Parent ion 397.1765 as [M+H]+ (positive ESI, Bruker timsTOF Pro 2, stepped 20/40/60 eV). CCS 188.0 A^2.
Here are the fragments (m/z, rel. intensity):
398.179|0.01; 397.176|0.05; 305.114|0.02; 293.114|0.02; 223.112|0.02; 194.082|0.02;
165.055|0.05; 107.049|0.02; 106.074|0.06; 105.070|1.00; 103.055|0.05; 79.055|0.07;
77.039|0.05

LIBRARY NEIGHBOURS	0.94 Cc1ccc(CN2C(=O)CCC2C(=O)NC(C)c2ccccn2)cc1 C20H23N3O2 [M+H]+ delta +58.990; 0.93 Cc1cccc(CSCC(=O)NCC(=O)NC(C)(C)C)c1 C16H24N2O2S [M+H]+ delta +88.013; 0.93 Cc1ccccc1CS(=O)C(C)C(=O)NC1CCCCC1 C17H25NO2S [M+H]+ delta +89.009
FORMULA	C22H24N2O5
FRAGMENTS	105.070 C8H9+, 103.055 C8H7+, 79.055 C6H7+
SMILES	O(CC(=O)O)c1cccc(CNC(=O)C2CCC(=O)N2Cc2ccc(C)cc2)c1
